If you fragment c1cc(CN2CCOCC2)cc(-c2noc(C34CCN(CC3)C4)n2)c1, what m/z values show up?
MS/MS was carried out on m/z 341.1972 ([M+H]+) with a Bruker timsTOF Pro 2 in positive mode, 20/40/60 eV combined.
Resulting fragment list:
≤ 5 %: m/z 94.0657 100.0763 116.0503 131.0610 197.1063
5–30 %: m/z 96.0812 110.0606 124.0763 145.0767 226.1343
> 30 %: m/z 254.1293 341.1981
CCS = 195.7
